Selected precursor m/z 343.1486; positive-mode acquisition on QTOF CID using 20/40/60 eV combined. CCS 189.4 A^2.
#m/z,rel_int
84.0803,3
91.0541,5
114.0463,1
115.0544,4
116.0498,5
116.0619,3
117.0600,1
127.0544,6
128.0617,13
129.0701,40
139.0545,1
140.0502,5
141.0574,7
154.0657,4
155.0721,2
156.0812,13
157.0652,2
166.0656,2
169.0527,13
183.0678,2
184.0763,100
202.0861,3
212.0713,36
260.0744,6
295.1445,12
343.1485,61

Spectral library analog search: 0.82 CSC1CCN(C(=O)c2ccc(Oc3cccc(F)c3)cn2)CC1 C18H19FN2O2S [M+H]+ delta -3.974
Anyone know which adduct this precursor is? [M+H]+
Formula: C19H22N2O2S
Key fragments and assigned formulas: 295.1445 C18H19N2O2+; 212.0713 C13H10NO2+; 184.0763 C12H10NO+; 169.0527 C11H7NO+; 156.0812 C11H10N+; 141.0574 C10H7N+; 140.0502 C10H6N+; 91.0541 C7H7+
Which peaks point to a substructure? 84.0803 = tetrahydropyridinium (piperidine type)
Count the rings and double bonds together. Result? 10
Annotated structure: CSC1CCN(C(=O)c2ccc(Oc3cccc(C)c3)cn2)CC1
